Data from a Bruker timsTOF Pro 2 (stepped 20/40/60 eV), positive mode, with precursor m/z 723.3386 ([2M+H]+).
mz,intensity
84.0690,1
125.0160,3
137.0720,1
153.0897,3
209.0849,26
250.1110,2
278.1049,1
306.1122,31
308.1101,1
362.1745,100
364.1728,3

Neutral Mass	361.1669
Formula	C18H24ClN5O
Fragments	362.1745 C18H25ClN5O+; 306.1122 C14H17ClN5O+; 209.0849 C11H14ClN2+
Groups	amide; tertiary amine; benzene ring; piperazine; aryl chloride
Smiles	CC(C)(C)n1cc(C(=O)N2CCN(Cc3cccc(Cl)c3)CC2)nn1
